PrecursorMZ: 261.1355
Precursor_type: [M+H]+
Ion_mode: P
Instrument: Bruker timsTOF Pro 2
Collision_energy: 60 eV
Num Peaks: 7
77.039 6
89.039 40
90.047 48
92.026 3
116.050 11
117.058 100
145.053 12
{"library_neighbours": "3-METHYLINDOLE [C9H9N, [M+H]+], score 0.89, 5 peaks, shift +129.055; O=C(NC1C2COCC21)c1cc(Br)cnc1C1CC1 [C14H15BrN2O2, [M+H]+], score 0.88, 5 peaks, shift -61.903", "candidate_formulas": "C13H16N4O2 (+3.5 ppm), C12H21ClN2O2 (-3.6 ppm), C10H20N4O2S (-9.5 ppm); 12 CHNOPSFCl formulas within 10 ppm", "formula": "C13H16N4O2", "diagnostic_ions": "77.039 = phenyl", "smiles": "COc1ccc(-n2cc(CN(C)C(C)=O)nn2)cc1"}
